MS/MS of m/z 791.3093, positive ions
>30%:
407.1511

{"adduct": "[2M+Na]+", "neutral_mass": "384.1620", "formula": "C20H24N4O2S", "rdbe": "11", "instrument": "Bruker timsTOF Pro 2", "collision_energy": "20 eV", "ccs": "271.6"}
